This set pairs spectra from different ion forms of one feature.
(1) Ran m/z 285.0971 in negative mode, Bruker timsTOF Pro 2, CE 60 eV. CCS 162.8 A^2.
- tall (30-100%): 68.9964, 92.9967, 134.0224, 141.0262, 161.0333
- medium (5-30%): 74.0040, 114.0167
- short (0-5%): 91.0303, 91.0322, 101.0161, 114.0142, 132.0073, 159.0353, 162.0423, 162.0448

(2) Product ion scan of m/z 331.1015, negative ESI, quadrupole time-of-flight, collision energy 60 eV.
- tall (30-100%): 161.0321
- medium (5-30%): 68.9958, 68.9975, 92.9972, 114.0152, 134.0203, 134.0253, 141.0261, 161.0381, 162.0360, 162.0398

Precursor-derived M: 286.1044 from 285.0971 as [M-H]-; 286.1033 from 331.1015 as [M+HCOO]-.
Top-ranked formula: C12H13F3N4O
Top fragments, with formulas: from the [M-H]- precursor, 161.0333 C6H4F3N2-, 141.0262 C6H3F2N2-, 91.0303 C5H3N2-, 74.0040 C5N-, 68.9964 CF3-
Write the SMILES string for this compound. C(=O)(NCC(C)(C)C#N)Nc1cc(C(F)(F)F)ccn1
